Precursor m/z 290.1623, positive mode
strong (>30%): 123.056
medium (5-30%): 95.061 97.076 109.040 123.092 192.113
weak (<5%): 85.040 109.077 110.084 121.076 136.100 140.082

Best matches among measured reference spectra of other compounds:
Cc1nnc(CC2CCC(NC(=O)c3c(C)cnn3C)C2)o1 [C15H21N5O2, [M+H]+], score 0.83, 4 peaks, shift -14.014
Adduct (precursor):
[M+H]+
MolecularFormula:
C14H19N5O2
What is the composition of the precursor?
C14H20N5O2+
Which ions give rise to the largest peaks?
192.113 C10H14N3O+, 123.092 C7H11N2+, 123.056 C6H7N2O+, 110.084 C6H10N2+, 109.040 C5H5N2O+, 97.076 C5H9N2+, 95.061 C5H7N2+, 85.040 C3H5N2O+
Compound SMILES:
Cc1cnn(C)c1C(=O)NC1CCCC1Oc1cn[nH]c1
Instrument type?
Bruker timsTOF Pro 2
Energy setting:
40 eV
